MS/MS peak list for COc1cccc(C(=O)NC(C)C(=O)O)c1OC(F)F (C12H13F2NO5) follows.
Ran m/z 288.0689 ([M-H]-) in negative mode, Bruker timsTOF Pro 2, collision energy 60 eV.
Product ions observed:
108.0225 1.000;
178.0511 0.338 "C9H8NO3-";
146.0251 0.230 "C8H4NO2-";
91.0195 0.168 "C6H3O-";
151.0272 0.083;
151.0623 0.063;
136.0400 0.048 "C7H6NO2-";
134.0213 0.047;
136.0159 0.039;
88.0399 0.037 "C3H6NO2-";
137.0242 0.028;
79.0197 0.020
CCS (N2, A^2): 164.7
